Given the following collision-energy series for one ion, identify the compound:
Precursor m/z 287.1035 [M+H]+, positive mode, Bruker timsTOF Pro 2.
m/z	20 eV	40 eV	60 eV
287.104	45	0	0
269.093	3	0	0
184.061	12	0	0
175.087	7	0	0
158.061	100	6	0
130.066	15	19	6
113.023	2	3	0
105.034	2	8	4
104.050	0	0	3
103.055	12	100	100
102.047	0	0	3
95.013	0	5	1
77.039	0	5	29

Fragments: 158.061 C10H8NO+, 130.066 C9H8N+, 77.039 C6H5+
Formula: C15H14N2O4
Smiles: O=C(O)C1(C(=O)NCc2coc(-c3ccccc3)n2)CC1
